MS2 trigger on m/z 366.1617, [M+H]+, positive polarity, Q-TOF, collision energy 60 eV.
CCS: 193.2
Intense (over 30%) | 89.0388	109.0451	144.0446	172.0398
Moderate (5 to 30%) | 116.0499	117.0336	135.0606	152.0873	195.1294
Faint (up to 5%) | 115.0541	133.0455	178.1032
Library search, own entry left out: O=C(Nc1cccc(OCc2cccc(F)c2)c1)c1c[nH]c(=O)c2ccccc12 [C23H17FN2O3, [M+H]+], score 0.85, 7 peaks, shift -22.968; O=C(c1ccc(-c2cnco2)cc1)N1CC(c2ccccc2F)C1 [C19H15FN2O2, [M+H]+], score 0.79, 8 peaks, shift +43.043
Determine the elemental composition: C21H20FN3O2
Product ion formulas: 195.1294 C11H16FN2+, 172.0398 C10H6NO2+, 152.0873 C9H11FN+, 144.0446 C9H6NO+, 135.0606 C9H8F+, 116.0499 C8H6N+, 109.0451 C7H6F+, 89.0388 C7H5+
Present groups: amide, secondary amine, benzene ring, pyridine, piperazine, aryl fluoride
Structure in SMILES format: O=C(c1c[nH]c(=O)c2ccccc12)N1CCNC(Cc2ccc(F)cc2)C1
